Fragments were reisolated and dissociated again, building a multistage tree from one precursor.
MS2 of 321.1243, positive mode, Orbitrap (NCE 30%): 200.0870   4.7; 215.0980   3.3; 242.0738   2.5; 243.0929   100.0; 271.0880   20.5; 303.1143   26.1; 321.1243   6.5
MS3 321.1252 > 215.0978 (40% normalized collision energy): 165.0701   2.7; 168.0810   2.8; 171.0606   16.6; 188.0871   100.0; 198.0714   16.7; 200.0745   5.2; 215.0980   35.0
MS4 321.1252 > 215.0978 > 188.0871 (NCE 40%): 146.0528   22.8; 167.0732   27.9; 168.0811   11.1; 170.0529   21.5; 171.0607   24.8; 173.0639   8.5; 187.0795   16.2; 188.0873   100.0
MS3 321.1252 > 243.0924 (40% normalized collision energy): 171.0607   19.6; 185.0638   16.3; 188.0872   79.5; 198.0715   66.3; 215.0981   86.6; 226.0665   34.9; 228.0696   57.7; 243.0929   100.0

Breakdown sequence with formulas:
C16H18FN2O4+ -(C3H6O4)-> C13H12FN2+ -(CHN)-> C12H11FN+
C16H18FN2O4+ -(C2H6O3)-> C14H12FN2O+
adduct	[M+H]+
formula	C16H17FN2O4
class	Benzene and substituted derivatives / Halobenzenes
smiles	COC(=O)C1C(c2cccc(F)c2)c2c([nH][nH]c2=O)CC1(C)O
name	methyl 4-(3-fluorophenyl)-3,6-dihydroxy-6-methyl-4,5,6,7-tetrahydro-1H-indazole-5-carboxylate
